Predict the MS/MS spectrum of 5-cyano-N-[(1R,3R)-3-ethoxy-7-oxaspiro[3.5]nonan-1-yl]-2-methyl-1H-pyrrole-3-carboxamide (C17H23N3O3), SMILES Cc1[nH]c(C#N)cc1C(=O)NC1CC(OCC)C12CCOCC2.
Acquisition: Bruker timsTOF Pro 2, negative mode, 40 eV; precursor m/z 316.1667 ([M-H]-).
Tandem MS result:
strong (>30%): 105.046 [C6H5N2-] 174.067 [C9H8N3O-]
medium (5-30%): 316.168 [C17H22N3O3-] 244.110 [C13H14N3O2-] 131.061 [C8H7N2-]
weak (<5%): 214.098 [C12H12N3O-] 104.038 [C6H4N2-]
CCS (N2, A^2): 184.8
